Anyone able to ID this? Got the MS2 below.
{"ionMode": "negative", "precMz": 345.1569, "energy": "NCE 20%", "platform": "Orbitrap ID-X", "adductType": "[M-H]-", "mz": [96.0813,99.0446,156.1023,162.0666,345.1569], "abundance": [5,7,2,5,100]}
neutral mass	346.1641
precursor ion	C17H21N4O4-
fragments	162.0666 C8H8N3O-, 99.0446 C5H7O2-, 96.0813 C6H10N-
formula	C17H22N4O4
rdbe	9
groups	urea, morpholine, furan, pyrazole
smiles	o1cccc1-c1cc(NC(=O)N2CCOC3(CCCOC3)C2)n(C)n1
